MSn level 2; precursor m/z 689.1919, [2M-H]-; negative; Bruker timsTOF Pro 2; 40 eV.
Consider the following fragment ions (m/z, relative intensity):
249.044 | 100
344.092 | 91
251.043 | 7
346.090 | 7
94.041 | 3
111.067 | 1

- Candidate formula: C16H16ClN5O2
- Note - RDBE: 11
- Annotated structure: CC(NC(=O)CCc1ncc(-c2ccc(Cl)cc2)o1)c1nc[nH]n1
- Which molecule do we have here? 3-[5-(4-chlorophenyl)-1,3-oxazol-2-yl]-N-[1-(1H-1,2,4-triazol-3-yl)ethyl]propanamide
